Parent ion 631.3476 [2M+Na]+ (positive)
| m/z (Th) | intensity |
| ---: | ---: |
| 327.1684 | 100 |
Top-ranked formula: C17H24N2O3
Elemental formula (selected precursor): C34H48N4NaO6+
Instrument: Bruker timsTOF Pro 2
Which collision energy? 20 eV
CCS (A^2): 258.7
